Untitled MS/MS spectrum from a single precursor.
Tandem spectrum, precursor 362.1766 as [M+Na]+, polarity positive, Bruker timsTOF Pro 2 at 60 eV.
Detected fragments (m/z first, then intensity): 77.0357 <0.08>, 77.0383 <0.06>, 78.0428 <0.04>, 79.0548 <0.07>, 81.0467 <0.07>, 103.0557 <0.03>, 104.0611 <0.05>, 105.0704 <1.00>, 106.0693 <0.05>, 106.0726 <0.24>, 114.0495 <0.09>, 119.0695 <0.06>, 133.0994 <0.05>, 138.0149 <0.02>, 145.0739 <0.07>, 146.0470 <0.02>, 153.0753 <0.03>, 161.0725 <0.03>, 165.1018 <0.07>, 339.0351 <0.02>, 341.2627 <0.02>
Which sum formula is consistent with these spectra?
C18H29NO3S
Enter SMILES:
Cc1ccccc1C(CC(C)C)NS(=O)(=O)CC1CCOCC1
